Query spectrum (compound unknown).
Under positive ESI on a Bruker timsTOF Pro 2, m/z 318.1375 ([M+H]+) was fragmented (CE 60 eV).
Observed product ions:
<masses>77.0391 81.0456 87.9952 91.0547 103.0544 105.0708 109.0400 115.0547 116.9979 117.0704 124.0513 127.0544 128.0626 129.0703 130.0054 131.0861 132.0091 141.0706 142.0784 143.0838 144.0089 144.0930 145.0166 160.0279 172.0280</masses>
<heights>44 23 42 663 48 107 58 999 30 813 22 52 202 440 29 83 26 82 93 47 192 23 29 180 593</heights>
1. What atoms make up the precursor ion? C17H21ClN3O+
2. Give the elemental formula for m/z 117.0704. C9H9+
3. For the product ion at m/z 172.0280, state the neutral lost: C11H14
4. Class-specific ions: 91.0547 = benzyl/tropylium
5. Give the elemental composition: C17H20ClN3O
6. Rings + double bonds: 9
7. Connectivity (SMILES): Cn1ncc(N2CCc3ccccc3C(C)(C)C2)c(Cl)c1=O
